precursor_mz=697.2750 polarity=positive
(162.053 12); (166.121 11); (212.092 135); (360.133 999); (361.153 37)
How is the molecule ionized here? [2M+Na]+. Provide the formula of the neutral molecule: C19H19N3O3. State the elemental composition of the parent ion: C38H38N6NaO6+. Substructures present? amide, nitrile, benzene ring. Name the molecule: N-[3-(3-cyanopropoxy)phenyl]-4-acetamidobenzamide. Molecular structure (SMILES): O=C(Nc1cccc(OCCCC#N)c1)c1ccc(NC(C)=O)cc1. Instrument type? Bruker timsTOF Pro 2. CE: 60 eV. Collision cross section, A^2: 254.2.
